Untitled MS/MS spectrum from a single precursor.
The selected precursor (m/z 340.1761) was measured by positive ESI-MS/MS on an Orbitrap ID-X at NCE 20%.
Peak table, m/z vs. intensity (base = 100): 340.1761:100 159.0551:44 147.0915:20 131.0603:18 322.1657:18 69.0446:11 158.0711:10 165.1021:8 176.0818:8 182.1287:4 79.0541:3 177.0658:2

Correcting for [M+H]+, the parent compound comes out at 340.1761 - 1.0073 = 339.1688 Da.
Formula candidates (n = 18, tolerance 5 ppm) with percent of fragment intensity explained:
C10H25N7O4S -0.1 ppm, 25%
C13H22ClN9 +0.5 ppm, 48%
C18H21N5O2 -2.1 ppm, 100%
C9H23FN9O2P -2.4 ppm, 37%
C10H23ClFN9O -2.9 ppm, 26%
Unlike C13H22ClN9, C18H21N5O2 can explain m/z 322.1657, namely as C18H20N5O+.
Selected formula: C18H21N5O2 (error -2.1 ppm, RDBE 11).
Which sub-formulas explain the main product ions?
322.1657 C18H20N5O+, loss of water (H2O)
165.1021 C9H13N2O+, loss of C9H9N3O
159.0551 C9H7N2O+, loss of C9H15N3O
158.0711 C9H8N3+, loss of C9H14N2O2
147.0915 C9H11N2+, loss of C9H11N3O2
131.0603 C8H7N2+, loss of C10H15N3O2
69.0446 C3H5N2+, loss of C15H17N3O2
Product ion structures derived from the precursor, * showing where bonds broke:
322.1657 *C1CC(Cn2cccn2)CC1NC(=O)Cc1c[nH]c2cccnc12
165.1021 *C1CC(Cn2cccn2)CC1O
159.0551 *C(=O)Cc1c[nH]c2cccnc12
147.0915 *C1CC(Cn2cccn2)CC1*
The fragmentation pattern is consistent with O=C(Cc1c[nH]c2cccnc12)NC1CC(Cn2cccn2)CC1O, formula C18H21N5O2.
